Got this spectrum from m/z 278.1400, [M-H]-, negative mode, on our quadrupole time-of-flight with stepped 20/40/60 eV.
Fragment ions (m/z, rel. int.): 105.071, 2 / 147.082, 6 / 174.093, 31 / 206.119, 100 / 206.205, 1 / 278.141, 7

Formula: C15H21NO4
Smiles: COCCN(CCC(=O)O)C(=O)c1cc(C)cc(C)c1
